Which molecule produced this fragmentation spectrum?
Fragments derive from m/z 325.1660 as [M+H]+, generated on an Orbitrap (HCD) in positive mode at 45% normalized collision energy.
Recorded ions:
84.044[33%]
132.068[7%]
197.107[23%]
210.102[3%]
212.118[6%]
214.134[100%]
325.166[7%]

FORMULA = C18H20N4O2
GROUPS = amide; lactam; pyridine; piperidine
SMILES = c1cnc2nc(C3CCN(C(=O)C4CCC(=O)N4)CC3)ccc2c1
